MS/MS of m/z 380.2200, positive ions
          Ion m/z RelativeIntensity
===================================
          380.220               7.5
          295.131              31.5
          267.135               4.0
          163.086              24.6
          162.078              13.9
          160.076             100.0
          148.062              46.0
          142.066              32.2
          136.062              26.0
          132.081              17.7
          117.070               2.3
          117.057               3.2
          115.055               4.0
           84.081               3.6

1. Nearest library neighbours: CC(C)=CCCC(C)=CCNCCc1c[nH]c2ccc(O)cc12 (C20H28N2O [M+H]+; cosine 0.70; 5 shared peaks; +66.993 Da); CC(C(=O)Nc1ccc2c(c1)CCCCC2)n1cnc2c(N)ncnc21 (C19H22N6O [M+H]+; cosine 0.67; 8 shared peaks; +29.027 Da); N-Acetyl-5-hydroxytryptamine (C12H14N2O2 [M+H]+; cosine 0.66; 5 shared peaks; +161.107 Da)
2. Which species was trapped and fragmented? [M+H]+
3. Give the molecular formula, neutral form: C20H25N7O
4. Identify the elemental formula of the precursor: C20H26N7O+
5. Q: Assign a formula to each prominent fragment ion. 295.131 C15H15N6O+, 160.076 C10H10NO+, 148.062 C6H6N5+, 142.066 C10H8N+, 136.062 C5H6N5+
6. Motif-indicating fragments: 136.062 = protonated adenine, 84.081 = tetrahydropyridinium (piperidine type)
7. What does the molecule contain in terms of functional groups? amide, tertiary amine, benzene ring, piperidine, imidazole, pyrimidine
8. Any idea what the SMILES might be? CC(C(=O)Nc1cccc(CN2CCCCC2)c1)n1cnc2c(N)ncnc21
9. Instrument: Bruker timsTOF Pro 2
10. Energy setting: 40 eV
11. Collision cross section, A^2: 198.6
